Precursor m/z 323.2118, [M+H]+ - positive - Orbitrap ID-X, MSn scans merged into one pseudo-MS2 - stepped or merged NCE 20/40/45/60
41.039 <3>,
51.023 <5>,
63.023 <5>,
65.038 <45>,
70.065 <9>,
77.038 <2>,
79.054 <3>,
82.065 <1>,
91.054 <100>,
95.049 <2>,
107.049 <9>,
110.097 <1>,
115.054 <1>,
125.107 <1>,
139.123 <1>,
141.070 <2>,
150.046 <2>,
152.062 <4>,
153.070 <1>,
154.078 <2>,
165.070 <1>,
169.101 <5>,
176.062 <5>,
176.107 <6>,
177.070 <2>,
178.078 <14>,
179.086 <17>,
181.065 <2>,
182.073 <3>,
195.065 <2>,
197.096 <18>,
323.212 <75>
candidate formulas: C21H26N2O (0.0 ppm), C13H28ClFN6 (-0.9 ppm), C18H27FN2O2 (-3.5 ppm); 7 CHNOPSFCl formulas within 5 ppm
formula: C21H26N2O
fragments: 197.096 C14H13O+, 179.086 C14H11+, 178.078 C14H10+, 107.049 C7H7O+, 91.054 C7H7+, 70.065 C4H8N+, 65.038 C5H5+, 63.023 C5H3+
groups: secondary amine, tertiary amine, benzene ring, piperidine
smiles: c1cccc(COc2ccccc2CNC2CN3CCC2CC3)c1
